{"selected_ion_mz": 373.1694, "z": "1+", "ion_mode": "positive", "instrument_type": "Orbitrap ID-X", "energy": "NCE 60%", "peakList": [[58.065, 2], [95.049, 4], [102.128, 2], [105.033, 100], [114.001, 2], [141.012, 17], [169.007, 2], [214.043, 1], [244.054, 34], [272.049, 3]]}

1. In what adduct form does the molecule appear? [M+H]+
2. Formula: C19H24N4O2S
3. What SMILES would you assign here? CC(C)N(C(=O)CSc1ccc(NC(=O)c2ccccc2)nn1)C(C)C
